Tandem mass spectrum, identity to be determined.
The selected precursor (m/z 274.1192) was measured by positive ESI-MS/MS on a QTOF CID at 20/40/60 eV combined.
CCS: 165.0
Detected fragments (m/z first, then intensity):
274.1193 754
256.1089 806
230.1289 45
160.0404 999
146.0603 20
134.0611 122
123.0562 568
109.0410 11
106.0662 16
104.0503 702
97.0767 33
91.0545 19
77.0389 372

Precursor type [M+H]+; M(neutral) = 274.1192 - 1.0073 = 273.1119 Da.
With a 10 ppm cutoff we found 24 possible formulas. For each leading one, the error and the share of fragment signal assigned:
C11H16FN3O4 -2.1 ppm, 73%
C14H15N3O3 +2.1 ppm, 100%
C9H16ClN7O +5.3 ppm, 98%
C8H16N7O2P +5.9 ppm, 100%
Candidate C14H15N3O3 preferred (+2.1 ppm, RDBE 9); candidates such as C8H16N7O2P achieve the same coverage only with more heteroatom kinds.
Consistent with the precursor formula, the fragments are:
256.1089 C14H14N3O2+, loss of water (H2O)
160.0404 C9H6NO2+, loss of C5H10N2O
123.0562 C6H7N2O+, loss of C8H9NO2
104.0503 C7H6N+, loss of C7H10N2O3
77.0389 C6H5+, loss of C8H11N3O3; phenyl
The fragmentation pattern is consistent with Cc1ccc(NC(=O)c2cc(C)nn2C)c(C(=O)O)c1, formula C14H15N3O3.
